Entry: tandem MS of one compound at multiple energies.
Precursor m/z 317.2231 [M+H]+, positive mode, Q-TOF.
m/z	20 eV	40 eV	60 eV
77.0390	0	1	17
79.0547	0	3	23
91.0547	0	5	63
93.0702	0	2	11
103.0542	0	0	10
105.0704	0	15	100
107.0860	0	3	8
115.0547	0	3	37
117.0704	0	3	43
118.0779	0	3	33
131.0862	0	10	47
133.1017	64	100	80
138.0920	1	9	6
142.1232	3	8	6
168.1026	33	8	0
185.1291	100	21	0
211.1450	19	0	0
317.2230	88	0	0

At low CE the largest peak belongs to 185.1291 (C9H17N2O2+); by high CE, 105.0704 (C8H9+) is largest.
{"fragments": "211.1450 C11H19N2O2+; 185.1291 C9H17N2O2+; 168.1026 C9H14NO2+; 133.1017 C10H13+; 131.0862 C10H11+; 118.0779 C9H10+; 117.0704 C9H9+; 115.0547 C9H7+", "formula": "C19H28N2O2", "smiles": "Cc1ccc(C)c(C(C)NC(=O)N2CCC3(CCOCC3)C2)c1"}
